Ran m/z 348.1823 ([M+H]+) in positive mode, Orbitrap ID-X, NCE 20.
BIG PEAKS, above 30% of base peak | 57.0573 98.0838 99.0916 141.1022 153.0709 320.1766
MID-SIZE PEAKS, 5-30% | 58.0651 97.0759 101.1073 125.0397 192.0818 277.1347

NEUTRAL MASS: 347.1758
PRECURSOR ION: C17H23FN5O2+
FORMULA: C17H22FN5O2
RDBE: 9
GROUPS: amide, tertiary amine, benzene ring, piperazine, aryl fluoride
SMILES: CCOc1ccc(-c2cn(CC(=O)N3CCN(C)CC3)nn2)cc1F
